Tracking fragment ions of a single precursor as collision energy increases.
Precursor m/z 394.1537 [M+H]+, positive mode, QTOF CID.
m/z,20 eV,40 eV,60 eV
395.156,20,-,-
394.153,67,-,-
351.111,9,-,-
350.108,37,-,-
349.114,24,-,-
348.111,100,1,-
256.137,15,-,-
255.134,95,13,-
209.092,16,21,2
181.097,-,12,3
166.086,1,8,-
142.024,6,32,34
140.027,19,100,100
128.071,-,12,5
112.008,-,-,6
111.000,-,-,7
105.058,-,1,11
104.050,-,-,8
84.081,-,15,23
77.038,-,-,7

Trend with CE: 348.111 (C17H19ClN3O3+) dominant early, 140.027 (C7H7ClN+) dominant late.
Best-fit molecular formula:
C19H24ClN3O4
SMILES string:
CCOC(=O)NC1CCCN(C(=O)C2CC(=O)N(c3ccc(Cl)cc3)C2)C1
